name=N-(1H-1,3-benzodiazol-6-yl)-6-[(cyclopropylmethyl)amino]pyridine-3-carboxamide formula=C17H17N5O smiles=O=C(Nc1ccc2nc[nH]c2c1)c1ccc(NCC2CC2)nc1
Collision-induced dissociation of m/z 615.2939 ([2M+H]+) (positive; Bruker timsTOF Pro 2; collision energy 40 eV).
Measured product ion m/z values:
strong (>30%): 308.1507 [C17H18N5O+]
medium (5-30%): 254.1060 [C13H12N5O+] 266.1053 [C14H12N5O+]
weak (<5%): 121.0385 [C6H5N2O+]
CCS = 262.4
